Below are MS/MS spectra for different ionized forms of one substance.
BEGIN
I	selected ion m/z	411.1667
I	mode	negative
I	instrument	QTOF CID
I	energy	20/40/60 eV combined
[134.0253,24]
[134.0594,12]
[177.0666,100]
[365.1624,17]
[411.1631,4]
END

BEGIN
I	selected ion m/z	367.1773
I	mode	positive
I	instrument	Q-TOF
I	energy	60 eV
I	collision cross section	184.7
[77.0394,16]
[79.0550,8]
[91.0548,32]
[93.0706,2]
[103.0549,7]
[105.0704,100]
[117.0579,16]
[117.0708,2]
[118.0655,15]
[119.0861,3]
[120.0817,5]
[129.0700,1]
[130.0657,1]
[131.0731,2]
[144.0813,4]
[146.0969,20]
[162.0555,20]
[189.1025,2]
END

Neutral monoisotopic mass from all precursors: 366.1685 from 411.1667 as [M+HCOO]-, 366.1700 from 367.1773 as [M+H]+.
formula	C20H22N4O3
fragments	from the [M+HCOO]- precursor, 365.1624 C20H21N4O3-, 177.0666 C9H9N2O2-, 134.0594 C8H8NO-, 134.0253 C7H4NO2-
smiles	c1ccc2oc(=O)n(CCNC(=O)NCCN3Cc4ccccc4C3)c2c1
